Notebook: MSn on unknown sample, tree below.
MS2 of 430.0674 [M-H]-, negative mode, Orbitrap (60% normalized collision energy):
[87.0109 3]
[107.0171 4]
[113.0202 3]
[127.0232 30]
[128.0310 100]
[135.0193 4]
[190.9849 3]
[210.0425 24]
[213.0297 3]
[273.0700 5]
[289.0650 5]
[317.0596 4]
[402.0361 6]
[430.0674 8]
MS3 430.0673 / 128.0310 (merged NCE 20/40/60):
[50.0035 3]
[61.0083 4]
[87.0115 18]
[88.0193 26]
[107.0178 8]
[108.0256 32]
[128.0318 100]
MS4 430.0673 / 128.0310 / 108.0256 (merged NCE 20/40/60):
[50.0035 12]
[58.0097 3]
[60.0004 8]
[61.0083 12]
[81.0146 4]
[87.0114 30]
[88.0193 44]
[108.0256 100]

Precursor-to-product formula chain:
C20H14F2N3O4S-, minus C14H10N2O4S gives C6H4F2N-, minus FH gives C6H3FN-
1. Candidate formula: C20H15F2N3O4S
2. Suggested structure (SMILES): c1(NS(=O)(=O)c2ccc3c(c2)C(=O)N(CC)c2ncccc2O3)cc(F)ccc1F
